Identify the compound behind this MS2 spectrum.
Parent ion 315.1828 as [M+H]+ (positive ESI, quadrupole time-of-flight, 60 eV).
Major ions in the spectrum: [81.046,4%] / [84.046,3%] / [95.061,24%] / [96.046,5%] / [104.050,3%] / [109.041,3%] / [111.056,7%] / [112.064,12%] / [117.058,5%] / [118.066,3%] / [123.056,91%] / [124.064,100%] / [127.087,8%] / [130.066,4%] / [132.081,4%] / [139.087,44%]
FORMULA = C17H22N4O2
SMILES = COc1c(CNC2CC(=O)N(c3ccccc3)C2)c(C)nn1C
